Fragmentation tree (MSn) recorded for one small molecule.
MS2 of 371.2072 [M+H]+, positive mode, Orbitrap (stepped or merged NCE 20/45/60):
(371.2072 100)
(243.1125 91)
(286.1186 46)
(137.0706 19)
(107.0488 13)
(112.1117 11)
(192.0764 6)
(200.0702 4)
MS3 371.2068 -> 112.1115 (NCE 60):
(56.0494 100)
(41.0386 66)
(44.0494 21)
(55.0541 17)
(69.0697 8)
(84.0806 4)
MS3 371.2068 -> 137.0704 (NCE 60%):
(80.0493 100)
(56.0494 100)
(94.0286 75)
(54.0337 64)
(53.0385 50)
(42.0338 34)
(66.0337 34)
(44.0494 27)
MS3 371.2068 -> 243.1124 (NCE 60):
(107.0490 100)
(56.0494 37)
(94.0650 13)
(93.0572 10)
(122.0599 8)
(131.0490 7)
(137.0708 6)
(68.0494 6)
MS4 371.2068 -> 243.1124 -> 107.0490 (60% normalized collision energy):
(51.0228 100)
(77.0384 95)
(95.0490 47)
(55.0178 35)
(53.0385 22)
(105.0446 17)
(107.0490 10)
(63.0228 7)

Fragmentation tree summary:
C20H27N4O3+ -(C13H13N3O3)-> C7H14N+
C20H27N4O3+ -(C13H18N2O2)-> C7H9N2O+
C20H27N4O3+ -(C6H12N2O)-> C14H15N2O2+ -(C7H8N2O)-> C7H7O+
FORMULA	C20H26N4O3
SMILES	CN1C(=O)NC(c2ccc(O)cc2)C2=C1CN(CCN1CCCCC1)C2=O
